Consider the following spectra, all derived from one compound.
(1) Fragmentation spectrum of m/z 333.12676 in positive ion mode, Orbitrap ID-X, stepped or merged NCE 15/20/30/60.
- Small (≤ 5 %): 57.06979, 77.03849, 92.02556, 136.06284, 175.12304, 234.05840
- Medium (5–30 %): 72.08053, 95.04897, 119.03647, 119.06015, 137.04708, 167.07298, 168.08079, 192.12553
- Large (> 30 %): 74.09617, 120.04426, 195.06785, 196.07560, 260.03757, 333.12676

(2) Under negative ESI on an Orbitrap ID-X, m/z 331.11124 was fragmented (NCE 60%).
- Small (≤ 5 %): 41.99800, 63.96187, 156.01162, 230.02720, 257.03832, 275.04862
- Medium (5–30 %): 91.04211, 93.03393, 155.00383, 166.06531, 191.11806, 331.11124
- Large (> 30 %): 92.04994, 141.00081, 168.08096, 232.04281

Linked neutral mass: 332.1195 from 333.12676 as [M+H]+; 332.1185 from 331.11124 as [M-H]-
Determine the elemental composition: C17H20N2O3S. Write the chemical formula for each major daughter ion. from the [M-H]- precursor, 232.04281 C12H10NO2S-; 191.11806 C11H15N2O-; 141.00081 C6H5O2S-; 92.04994 C6H6N-; 91.04211 C6H5N-. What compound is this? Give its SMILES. O=S(=O)(Nc1ccccc1C(=O)NC(C)CC)c1ccccc1.
